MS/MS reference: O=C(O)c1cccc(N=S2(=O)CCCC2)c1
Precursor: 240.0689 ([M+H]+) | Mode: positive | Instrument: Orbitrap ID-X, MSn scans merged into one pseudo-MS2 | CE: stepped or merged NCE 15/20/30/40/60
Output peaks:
big peaks, above 30% of base peak: 65.0384 80.0493 89.0418 90.0337 136.0393 152.0342 240.0691 | mid-size peaks, 5-30%: 46.9950 53.0385 55.0541 68.0493 81.0333 87.0262 92.0493 105.0335 108.0443
